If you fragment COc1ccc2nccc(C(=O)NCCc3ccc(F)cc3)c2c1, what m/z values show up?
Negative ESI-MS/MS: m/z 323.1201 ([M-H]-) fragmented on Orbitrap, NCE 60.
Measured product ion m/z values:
	41.9983 24
	128.0507 100
	143.0378 76
	146.0253 30
	158.0612 55
